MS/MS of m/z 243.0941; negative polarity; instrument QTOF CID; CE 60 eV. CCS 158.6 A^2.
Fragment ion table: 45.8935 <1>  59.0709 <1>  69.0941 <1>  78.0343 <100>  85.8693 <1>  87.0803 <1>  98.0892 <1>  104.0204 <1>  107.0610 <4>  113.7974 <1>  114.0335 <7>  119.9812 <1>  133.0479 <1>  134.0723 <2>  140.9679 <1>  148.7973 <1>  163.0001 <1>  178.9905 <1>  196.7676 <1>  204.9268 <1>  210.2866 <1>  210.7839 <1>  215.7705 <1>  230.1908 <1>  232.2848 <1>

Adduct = [M-H]-
Formula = C14H13FN2O
Fragments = 107.0610 C6H7N2-, 78.0343 C5H4N-
Smiles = Cc1cc(CNC(=O)c2ccncc2)ccc1F
